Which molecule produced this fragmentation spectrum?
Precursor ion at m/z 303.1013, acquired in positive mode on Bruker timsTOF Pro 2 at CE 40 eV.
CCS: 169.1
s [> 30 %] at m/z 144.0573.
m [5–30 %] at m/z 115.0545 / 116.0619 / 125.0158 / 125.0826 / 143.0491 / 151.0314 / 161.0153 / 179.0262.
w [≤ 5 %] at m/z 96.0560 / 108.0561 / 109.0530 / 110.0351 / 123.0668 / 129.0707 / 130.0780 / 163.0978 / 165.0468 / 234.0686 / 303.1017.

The [M+H]+ assignment implies a neutral mass of 303.1013 - 1.0073 = 302.0940 Da.
59 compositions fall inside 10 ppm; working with C15H15ClN4O (+1.9 ppm; RDBE 10).
Assign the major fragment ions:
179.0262 C10H8ClO+, loss of C5H8N4
161.0153 C10H6Cl+, loss of C5H10N4O
151.0314 C9H8Cl+, loss of C6H8N4O
125.0826 C5H9N4+, loss of C10H7ClO
125.0158 C7H6Cl+, loss of C8H10N4O; chlorobenzyl
116.0619 C9H8+, loss of C6H8ClN4O
115.0545 C9H7+, loss of C6H9ClN4O
Rough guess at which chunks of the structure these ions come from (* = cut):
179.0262 *C(=O)C1CC1c1ccccc1Cl
151.0314 *C1CC1c1ccccc1Cl
125.0826 *N1CCn2ncnc2C1
125.0158 *C(*)c1ccccc1Cl
ID: O=C(C1CC1c1ccccc1Cl)N1CCn2ncnc2C1  FORMULA: C15H15ClN4O
Stereo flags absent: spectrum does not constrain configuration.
